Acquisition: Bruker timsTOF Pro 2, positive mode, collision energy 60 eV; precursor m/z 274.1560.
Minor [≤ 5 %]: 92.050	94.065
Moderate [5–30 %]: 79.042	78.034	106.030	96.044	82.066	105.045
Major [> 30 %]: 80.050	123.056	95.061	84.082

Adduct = [M+H]+
Formula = C15H19N3O2
Smiles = O=C(NC1CCN(C(=O)C2CC2)CC1)c1ccncc1
